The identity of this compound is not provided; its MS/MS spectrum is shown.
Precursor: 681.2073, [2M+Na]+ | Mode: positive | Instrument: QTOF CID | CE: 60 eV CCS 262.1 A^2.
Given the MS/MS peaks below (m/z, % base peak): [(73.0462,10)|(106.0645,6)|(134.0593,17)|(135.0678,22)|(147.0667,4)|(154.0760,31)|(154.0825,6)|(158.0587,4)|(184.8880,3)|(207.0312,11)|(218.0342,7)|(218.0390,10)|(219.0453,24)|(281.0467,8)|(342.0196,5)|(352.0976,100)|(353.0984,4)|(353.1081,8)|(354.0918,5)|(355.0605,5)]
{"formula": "C18H19NO3S", "smiles": "O=S(=O)(c1ccc2c(c1)CCCC2)N1CCOc2ccccc21"}
